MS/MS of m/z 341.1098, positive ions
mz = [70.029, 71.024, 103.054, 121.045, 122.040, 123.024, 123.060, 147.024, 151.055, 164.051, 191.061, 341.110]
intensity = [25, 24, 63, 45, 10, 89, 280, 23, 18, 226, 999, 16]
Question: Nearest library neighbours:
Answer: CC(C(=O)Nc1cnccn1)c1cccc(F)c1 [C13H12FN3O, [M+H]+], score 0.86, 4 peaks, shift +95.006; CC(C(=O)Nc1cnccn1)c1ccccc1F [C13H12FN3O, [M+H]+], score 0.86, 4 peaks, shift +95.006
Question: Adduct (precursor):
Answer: [M+H]+
Question: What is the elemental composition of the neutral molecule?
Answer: C19H14F2N2O2
Question: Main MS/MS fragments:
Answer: 191.061 C10H8FN2O+, 123.060 C8H8F+, 123.024 C7H4FO+, 121.045 C8H6F+, 103.054 C8H7+
Question: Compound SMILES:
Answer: CC(C(=O)c1ccc(F)cc1)n1cnc(-c2ccc(F)cc2)cc1=O
Question: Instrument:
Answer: Orbitrap ID-X
Question: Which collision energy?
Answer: NCE 45
